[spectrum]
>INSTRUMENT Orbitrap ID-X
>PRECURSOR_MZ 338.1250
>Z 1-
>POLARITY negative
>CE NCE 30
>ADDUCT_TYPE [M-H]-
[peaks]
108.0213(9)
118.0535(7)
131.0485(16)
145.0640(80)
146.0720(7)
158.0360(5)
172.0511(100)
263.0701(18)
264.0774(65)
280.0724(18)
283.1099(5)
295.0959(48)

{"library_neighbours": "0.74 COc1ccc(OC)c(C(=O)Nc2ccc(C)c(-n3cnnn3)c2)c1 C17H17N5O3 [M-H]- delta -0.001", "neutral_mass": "339.1331", "formula": "C17H17N5O3", "smiles": "COc1cccc(C(=O)Nc2ccc(C)c(-n3cnnn3)c2)c1OC"}
